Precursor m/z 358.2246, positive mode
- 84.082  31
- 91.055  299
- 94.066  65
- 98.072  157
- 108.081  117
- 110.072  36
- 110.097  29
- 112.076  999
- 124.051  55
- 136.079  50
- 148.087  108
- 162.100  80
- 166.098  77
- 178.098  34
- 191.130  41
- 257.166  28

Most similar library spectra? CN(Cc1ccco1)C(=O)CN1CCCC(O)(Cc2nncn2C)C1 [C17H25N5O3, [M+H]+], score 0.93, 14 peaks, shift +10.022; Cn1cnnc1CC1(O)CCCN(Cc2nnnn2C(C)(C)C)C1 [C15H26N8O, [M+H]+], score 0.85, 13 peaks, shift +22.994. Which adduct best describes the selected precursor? [M+H]+. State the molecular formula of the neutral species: C19H27N5O2. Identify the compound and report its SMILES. CN(Cc1ccccc1)C(=O)CN1CCCC(O)(Cc2nncn2C)C1. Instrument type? Bruker timsTOF Pro 2. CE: 60 eV. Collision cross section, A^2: 186.6.
